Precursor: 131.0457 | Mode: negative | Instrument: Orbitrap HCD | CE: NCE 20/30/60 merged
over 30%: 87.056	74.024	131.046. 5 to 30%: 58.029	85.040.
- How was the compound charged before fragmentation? [M-H]-
- Determine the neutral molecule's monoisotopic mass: 132.0535
- Formula: C4H8N2O3
- Fragment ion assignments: 87.056 C3H7N2O-, 74.024 C2H4NO2-, 58.029 C2H4NO-
- Are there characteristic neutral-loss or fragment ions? 74.024 = glycinate
- Compound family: Amino acids, peptides, and analogues
- Structure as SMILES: NCC(=O)NCC(=O)O
- Name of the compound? Glycylglycine
